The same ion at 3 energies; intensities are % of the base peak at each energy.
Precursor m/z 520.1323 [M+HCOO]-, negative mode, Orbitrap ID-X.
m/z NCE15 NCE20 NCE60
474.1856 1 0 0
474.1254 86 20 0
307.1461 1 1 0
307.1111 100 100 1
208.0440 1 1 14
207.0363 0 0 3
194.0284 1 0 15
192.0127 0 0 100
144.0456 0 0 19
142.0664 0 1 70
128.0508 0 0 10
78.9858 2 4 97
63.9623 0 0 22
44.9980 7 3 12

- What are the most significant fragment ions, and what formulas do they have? 474.1254 C23H25ClN3O4S-; 208.0440 C10H10NO2S-; 194.0284 C9H8NO2S-; 192.0127 C9H6NO2S-; 144.0456 C9H6NO-; 142.0664 C10H8N-; 78.9858 CH3O2S-; 63.9623 O2S-
- Formula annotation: C23H26ClN3O4S
- Give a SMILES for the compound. C(C(=O)N(CC)CC)n1cc(S(=O)(=O)CC(=O)NCc2ccccc2Cl)c2ccccc21
